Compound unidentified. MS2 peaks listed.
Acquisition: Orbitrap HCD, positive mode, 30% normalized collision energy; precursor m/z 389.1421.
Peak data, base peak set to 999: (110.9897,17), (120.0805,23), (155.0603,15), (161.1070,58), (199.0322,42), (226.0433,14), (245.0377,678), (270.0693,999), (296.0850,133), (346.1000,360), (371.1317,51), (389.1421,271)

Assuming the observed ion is [M+H]+, M is 389.1421 - 1.0073 = 388.1348 Da.
Formula: C22H20N4OS, -2.5 ppm, RDBE 15 (one of 64 candidates at 5 ppm).
So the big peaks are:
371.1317 C22H19N4S+, loss of water (H2O)
346.1000 C20H16N3OS+, loss of C2H5N
296.0850 C16H14N3OS+, loss of C6H7N
270.0693 C14H12N3OS+, loss of C8H9N
199.0322 C11H7N2S+, loss of C11H14N2O
161.1070 C10H13N2+, loss of C12H8N2OS
For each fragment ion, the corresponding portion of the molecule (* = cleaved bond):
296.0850 *CCN(CC*)C(=O)c1csc(-c2cc3ccccc3[nH]2)n1
270.0693 *c1nc(C(=O)N2CCN(c3ccccc3)CC2)cs1
199.0322 *c1csc(-c2cc3ccccc3[nH]2)n1
161.1070 *N1CCN(c2ccccc2)CC1
Assigned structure C1CN(C(=O)c2csc(-c3cc4ccccc4[nH]3)n2)CCN1c1ccccc1; molecular formula C22H20N4OS.
